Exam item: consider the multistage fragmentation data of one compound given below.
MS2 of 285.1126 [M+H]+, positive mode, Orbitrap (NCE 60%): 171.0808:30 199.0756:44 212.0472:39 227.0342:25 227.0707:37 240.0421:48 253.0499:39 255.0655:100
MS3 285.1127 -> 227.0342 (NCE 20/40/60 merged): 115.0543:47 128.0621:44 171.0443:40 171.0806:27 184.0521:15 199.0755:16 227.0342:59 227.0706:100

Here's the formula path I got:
C17H17O4+ -(C4H10)-> C13H7O4+
Q: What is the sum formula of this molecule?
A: C17H16O4
Q: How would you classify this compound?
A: Furanocoumarins
Q: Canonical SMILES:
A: C=CC(C)(C)c1c2ccoc2c(OC)c2oc(=O)ccc12
Q: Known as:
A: Benahorin
Q: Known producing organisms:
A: Ruta pinnata
